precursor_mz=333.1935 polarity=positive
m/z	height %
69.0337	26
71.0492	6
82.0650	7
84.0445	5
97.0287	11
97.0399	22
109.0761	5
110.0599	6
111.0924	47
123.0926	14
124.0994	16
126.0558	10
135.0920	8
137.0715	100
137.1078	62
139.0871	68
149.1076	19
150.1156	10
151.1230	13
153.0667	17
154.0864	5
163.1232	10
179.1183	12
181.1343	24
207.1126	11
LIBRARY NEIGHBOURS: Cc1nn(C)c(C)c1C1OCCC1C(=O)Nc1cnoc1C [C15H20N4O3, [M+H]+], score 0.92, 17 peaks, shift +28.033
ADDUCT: [M+H]+
FORMULA: C17H24N4O3
FRAGMENTS: 139.0871 C7H11N2O+, 137.1078 C8H13N2+, 137.0715 C7H9N2O+
SMILES: n1(C)nc(C)c(C2OCCC2C(=O)Nc2c(C)noc2CC)c1C
INSTRUMENT: Bruker timsTOF Pro 2
COLLISION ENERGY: 40 eV
CCS: 183.0
